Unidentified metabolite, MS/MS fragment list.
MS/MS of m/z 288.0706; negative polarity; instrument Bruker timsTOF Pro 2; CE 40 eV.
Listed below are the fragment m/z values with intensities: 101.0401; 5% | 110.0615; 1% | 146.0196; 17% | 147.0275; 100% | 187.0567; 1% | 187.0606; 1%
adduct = [M-H]-
formula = C15H15NO3S
smiles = C(=O)(c1sc2ccccc2c1C)N1CCCC1C(=O)O
